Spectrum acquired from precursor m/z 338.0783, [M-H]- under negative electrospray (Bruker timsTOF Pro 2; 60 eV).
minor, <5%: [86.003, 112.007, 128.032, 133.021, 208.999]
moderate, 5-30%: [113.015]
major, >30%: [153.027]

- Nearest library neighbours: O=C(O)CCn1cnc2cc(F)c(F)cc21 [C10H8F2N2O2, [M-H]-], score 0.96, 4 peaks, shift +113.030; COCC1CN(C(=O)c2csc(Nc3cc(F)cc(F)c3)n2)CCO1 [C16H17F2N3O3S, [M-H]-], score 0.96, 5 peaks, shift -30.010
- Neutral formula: C15H15F2N3O2S
- Which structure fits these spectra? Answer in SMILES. O=C(c1csc(Nc2cc(F)cc(F)c2)n1)N1CCCC(O)C1
